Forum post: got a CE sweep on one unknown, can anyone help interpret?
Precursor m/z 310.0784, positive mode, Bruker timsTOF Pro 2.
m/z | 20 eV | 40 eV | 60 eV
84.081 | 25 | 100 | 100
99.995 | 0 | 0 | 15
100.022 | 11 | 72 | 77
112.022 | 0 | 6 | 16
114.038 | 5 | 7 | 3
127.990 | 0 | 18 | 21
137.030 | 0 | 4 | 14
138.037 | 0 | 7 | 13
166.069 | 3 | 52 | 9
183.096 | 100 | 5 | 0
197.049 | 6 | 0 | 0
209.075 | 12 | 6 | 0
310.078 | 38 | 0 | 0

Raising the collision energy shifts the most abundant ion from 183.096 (C9H15N2S+) to 84.081 (C5H10N+).
{"adduct": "[M+H]+", "fragments": "209.075 C10H13N2OS+, 183.096 C9H15N2S+, 166.069 C9H12NS+, 138.037 C7H8NS+, 137.030 C7H7NS+, 127.990 C5H3ClNO+, 112.022 C5H6NS+, 100.022 C4H6NS+", "formula": "C14H16ClN3OS", "smiles": "Cc1csc(C2CCCCN2C(=O)c2cc(Cl)c[nH]2)n1"}
